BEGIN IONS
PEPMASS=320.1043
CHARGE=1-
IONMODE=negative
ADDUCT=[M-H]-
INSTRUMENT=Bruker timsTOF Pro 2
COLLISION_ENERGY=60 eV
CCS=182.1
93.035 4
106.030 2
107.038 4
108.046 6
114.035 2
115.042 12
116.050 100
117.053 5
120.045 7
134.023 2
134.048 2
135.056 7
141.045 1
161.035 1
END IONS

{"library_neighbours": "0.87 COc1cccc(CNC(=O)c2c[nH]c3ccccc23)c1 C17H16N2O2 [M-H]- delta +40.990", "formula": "C18H15N3O3", "fragments": "135.056 C7H7N2O-, 120.045 C7H6NO-, 116.050 C8H6N-", "smiles": "CN1C(=O)COc2ccc(NC(=O)c3ccc4[nH]ccc4c3)cc21"}
